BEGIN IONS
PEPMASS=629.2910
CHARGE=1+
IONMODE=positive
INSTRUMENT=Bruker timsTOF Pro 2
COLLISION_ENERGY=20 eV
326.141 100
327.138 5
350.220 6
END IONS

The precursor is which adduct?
[2M+Na]+
Which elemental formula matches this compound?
C12H19F2N5O2
